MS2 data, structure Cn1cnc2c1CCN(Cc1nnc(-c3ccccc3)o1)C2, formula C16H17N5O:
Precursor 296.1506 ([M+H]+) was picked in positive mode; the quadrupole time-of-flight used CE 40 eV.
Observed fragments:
MZ	relative abundance	label
94.0534	0.03	C5H6N2+
103.0552	0.03
105.0342	0.07
109.0767	0.90	C6H9N2+
121.0768	0.09	C7H9N2+
123.0928	0.10	C7H11N2+
150.1033	1.00	C8H12N3+
159.0560	0.03	C9H7N2O+
Ion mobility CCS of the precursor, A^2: 166.9
